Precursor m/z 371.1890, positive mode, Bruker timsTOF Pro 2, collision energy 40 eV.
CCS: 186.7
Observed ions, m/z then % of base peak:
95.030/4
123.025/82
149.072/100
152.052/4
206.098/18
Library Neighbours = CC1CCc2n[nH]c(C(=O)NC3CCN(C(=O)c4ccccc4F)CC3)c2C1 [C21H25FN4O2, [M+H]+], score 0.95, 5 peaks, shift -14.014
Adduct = [M+H]+
Neutral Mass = 370.1805
Formula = C20H23FN4O2
Fragments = 206.098 C12H13FNO+; 152.052 C8H7FNO+; 123.025 C7H4FO+; 95.030 C6H4F+
Name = N-[1-(2-fluorobenzoyl)piperidin-4-yl]-4,5,6,7-tetrahydro-2H-indazole-3-carboxamide
Smiles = c1(C(=O)N2CCC(NC(=O)c3[nH]nc4c3CCCC4)CC2)ccccc1F
